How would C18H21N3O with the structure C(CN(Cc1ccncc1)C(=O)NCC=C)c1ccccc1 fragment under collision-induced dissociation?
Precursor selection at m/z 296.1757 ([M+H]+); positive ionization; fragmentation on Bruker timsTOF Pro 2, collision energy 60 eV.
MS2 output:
119.0608:100[C7H7N2+] 93.0575:71[C6H7N+] 120.0684:56[C7H8N2+] 80.0495:9[C5H6N+] 79.0418:9[C5H5N+] 92.0497:6[C6H6N+] 105.0702:5[C8H9+] 107.0606:5[C6H7N2+]
Collision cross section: 173.1
